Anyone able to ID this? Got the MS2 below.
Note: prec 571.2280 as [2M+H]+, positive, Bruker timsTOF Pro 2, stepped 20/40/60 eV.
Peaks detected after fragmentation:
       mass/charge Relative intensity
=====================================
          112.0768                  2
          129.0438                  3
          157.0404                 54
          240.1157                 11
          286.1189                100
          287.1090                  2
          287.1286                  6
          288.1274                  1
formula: C15H15N3O3
smiles: CC1(C(=O)O)CCN(C(=O)c2ccc3nccnc3c2)C1
